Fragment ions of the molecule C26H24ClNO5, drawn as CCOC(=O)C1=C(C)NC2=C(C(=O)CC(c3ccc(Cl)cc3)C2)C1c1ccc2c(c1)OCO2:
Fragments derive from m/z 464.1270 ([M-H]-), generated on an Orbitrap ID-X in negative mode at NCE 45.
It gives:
| m/z | rel. int. |
|---|---|
| 91.0181 | 89 |
| 109.0285 | 43 |
| 147.0188 | 36 |
| 178.0859 | 100 |
| 230.0805 | 71 |
| 270.0671 | 45 |
| 327.0647 | 34 |
| 342.0875 | 99 |
